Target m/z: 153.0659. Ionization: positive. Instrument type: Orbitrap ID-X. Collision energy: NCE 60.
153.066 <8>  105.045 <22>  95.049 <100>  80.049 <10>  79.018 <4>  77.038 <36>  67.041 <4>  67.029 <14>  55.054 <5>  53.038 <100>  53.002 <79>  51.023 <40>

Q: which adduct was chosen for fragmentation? [M+H]+. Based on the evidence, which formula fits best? C7H8N2O2. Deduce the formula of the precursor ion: C7H9N2O2+. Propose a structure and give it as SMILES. OC(=O)c1cc(C2CC2)[nH]n1.
